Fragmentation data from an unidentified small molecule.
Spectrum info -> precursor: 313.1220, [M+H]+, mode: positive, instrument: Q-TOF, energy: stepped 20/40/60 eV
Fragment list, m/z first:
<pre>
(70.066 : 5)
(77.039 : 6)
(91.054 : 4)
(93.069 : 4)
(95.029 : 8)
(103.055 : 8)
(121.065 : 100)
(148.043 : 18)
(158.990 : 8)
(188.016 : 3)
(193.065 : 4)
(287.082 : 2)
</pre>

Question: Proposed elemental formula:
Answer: C14H20N2O4S
Question: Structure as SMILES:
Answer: CS(=O)(=O)N1CCCC1C(=O)NC1CCCc2occc21
Question: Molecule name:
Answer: 1-methanesulfonyl-N-(4,5,6,7-tetrahydro-1-benzofuran-4-yl)pyrrolidine-2-carboxamide
